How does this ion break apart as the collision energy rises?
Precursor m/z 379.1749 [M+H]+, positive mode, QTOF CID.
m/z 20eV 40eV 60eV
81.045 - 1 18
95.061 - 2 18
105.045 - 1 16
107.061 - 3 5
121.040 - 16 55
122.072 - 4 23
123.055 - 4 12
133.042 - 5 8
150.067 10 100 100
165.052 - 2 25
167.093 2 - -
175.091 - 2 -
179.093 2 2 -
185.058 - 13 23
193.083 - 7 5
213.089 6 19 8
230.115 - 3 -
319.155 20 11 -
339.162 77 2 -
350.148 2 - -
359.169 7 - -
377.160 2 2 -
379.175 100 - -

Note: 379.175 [C19H22F3N4O+] is the top peak at low CE, replaced by 150.067 [C7H8N3O+] once the energy is high.
Q: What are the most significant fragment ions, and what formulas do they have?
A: 339.162 C19H20FN4O+; 319.155 C19H19N4O+; 213.089 C12H12F3+; 185.058 C10H8F3+; 150.067 C7H8N3O+; 123.055 C6H7N2O+; 122.072 C6H8N3+; 121.040 C6H5N2O+
Q: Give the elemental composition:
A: C19H21F3N4O
Q: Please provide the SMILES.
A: CC1(c2ccc(C(F)(F)F)cc2)CCCN1C(=O)c1[nH]nc2c1CNCC2
